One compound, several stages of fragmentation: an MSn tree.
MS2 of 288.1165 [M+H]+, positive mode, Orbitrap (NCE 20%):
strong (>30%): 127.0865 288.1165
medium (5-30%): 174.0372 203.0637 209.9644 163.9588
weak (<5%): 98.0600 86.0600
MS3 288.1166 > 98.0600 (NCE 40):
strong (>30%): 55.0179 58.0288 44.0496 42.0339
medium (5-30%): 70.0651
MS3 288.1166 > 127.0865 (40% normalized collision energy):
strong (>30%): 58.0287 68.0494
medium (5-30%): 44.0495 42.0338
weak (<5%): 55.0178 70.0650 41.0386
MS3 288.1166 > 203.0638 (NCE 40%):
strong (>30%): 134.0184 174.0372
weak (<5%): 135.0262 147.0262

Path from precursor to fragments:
C15H18N3OS+ -(C10H10N2S)-> C5H8NO+
C15H18N3OS+ -(C9H7NS)-> C6H11N2O+
C15H18N3OS+ -(C4H7NO)-> C11H11N2S+
FORMULA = C15H17N3OS
SMILES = CNC(=O)C1CN(Cc2nc(-c3ccccc3)cs2)C1
